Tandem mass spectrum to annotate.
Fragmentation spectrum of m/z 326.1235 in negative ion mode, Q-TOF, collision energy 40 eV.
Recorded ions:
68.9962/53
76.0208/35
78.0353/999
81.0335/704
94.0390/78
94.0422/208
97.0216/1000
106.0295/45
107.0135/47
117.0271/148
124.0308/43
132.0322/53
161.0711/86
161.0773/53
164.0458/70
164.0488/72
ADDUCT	[M-H]-
FORMULA	C14H16F3N5O
GROUPS	urea, pyridine, pyrazole, trifluoromethyl
SMILES	CCC(NC(=O)Nc1cnn(CC(F)(F)F)c1)c1ccncc1
NAME	1-[1-(pyridin-4-yl)propyl]-3-[1-(2,2,2-trifluoroethyl)-1H-pyrazol-4-yl]urea
